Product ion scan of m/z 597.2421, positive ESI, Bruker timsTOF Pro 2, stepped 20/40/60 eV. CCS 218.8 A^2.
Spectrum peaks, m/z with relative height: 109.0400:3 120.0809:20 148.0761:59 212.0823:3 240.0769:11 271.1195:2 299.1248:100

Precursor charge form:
[2M+H]+
Monoisotopic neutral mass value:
298.1178
Elemental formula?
C14H14N6O2
Propose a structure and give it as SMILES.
CNC(=O)c1ccc(Cn2nnc3c(cnn3C)c2=O)cc1
